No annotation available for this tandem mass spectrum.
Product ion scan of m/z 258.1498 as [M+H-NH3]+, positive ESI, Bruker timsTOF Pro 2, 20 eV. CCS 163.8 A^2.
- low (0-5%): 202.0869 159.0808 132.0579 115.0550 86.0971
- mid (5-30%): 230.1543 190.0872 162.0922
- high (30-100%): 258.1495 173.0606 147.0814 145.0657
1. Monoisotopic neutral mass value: 274.1681
2. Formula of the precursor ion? C16H20NO2+
3. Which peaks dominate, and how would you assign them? 230.1543 C15H20NO+; 190.0872 C11H12NO2+; 173.0606 C11H9O2+; 162.0922 C10H12NO+; 147.0814 C10H11O+; 145.0657 C10H9O+; 115.0550 C9H7+; 86.0971 C5H12N+
4. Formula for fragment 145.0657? C10H9O+
5. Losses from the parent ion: CO (carbon monoxide) to 230.1543
6. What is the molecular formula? C16H22N2O2
7. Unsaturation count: 7
8. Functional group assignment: amide; methoxy; primary amine; benzene ring
9. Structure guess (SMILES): COc1cccc2c1CCC2(N)C(=O)NC1CC(C)C1
